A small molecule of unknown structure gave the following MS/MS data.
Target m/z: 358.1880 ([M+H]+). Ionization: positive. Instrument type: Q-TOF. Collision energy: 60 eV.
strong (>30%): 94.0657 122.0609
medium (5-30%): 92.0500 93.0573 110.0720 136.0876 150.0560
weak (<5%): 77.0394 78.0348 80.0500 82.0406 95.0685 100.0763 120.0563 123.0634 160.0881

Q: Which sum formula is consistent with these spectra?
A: C18H23N5O3
Q: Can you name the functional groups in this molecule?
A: amide, methoxy, pyridine, pyrrolidine
Q: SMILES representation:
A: COC1CC(c2nc(C3CC3)n[nH]2)N(C(=O)Cn2ccc(C)cc2=O)C1
